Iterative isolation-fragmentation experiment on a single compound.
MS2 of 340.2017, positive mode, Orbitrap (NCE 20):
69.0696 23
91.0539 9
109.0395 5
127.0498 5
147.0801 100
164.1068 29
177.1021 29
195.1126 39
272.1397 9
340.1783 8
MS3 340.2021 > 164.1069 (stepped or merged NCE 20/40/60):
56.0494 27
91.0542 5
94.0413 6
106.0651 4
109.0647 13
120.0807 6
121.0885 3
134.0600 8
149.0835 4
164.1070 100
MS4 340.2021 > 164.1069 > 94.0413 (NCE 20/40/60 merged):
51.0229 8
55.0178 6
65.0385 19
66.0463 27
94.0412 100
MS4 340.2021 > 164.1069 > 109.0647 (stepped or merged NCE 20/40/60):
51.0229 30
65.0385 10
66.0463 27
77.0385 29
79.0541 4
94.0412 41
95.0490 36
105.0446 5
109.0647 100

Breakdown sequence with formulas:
C20H26N3O2+ -(C10H12N2O)-> C10H14NO+ -(C4H8N)-> C6H6O+
C20H26N3O2+ -(C10H12N2O)-> C10H14NO+ -(C3H5N)-> C7H9O+
1. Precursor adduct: [M+H]+
2. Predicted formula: C20H25N3O2
3. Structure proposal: COc1ccc(C2(NC(=O)c3cc(C)n(C(C)C4CC4)n3)CC2)cc1
4. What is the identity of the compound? 1-(1-cyclopropylethyl)-N-[1-(4-methoxyphenyl)cyclopropyl]-5-methyl-1H-pyrazole-3-carboxamide
